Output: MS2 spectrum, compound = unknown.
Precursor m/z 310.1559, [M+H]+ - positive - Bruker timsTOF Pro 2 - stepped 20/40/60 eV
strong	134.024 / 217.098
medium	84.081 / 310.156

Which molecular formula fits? C18H19N3O2. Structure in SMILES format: Cc1oc(C#N)cc1C(=O)N1CCCC(Nc2ccccc2)C1.
